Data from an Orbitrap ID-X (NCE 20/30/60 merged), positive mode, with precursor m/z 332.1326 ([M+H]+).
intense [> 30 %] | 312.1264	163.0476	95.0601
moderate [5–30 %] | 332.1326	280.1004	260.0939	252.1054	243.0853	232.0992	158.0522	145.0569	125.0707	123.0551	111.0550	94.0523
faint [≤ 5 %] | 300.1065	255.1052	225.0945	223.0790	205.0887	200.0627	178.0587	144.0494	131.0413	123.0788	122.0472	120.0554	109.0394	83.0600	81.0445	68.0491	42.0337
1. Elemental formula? C13H16F3N5O2
2. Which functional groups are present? amide; methoxy; pyrazole; trifluoromethyl
3. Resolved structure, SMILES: COC(C(=O)NCc1cc(C(F)(F)F)nn1C)c1cnn(C)c1
